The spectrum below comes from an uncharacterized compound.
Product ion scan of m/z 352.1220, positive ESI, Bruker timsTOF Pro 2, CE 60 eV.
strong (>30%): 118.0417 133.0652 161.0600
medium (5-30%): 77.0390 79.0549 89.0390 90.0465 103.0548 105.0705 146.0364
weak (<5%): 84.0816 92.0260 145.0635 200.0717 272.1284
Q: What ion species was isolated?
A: [M+H]+
Q: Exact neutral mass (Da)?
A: 351.1140
Q: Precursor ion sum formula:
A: C17H22NO5S+
Q: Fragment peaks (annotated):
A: 161.0600 C10H9O2+; 146.0364 C9H6O2+; 133.0652 C9H9O+; 118.0417 C8H6O+; 103.0548 C8H7+; 90.0465 C7H6+; 79.0549 C6H7+; 77.0390 C6H5+
Q: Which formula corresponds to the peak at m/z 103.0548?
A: C8H7+
Q: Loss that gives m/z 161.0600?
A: C7H13NO3S
Q: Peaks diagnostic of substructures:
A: 77.0390 = phenyl
Q: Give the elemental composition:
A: C17H21NO5S
Q: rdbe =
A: 8
Q: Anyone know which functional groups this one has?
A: amide; methoxy; benzene ring; furan
Q: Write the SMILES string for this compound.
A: CCN(C(=O)Cc1coc2cc(OC)ccc12)C1CCS(=O)(=O)C1
